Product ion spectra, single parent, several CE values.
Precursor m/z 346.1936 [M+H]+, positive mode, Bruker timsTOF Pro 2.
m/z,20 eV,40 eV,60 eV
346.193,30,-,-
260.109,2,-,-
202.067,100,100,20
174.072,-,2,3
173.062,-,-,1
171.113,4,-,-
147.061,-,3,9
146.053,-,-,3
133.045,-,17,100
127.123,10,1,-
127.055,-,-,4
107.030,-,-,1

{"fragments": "202.067 C12H9FNO+; 127.123 C7H15N2+", "formula": "C19H24FN3O2", "smiles": "CC(O)CN1CCN(C(=O)c2ccc(-c3ccc(F)cc3)n2C)CC1"}
